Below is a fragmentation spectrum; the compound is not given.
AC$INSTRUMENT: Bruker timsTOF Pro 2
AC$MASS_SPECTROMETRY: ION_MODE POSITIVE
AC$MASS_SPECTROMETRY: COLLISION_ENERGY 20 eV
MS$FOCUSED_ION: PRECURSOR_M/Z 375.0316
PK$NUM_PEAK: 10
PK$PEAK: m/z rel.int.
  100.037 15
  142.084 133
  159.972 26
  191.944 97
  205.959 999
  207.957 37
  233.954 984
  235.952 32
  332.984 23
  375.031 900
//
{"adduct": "[M+H]+", "formula": "C13H15Cl2F3N2OS", "smiles": "CC(C)N(CC(F)(F)F)C(=O)CSCc1ncc(Cl)cc1Cl", "name": "2-{[(3,5-dichloropyridin-2-yl)methyl]sulfanyl}-N-(propan-2-yl)-N-(2,2,2-trifluoroethyl)acetamide"}
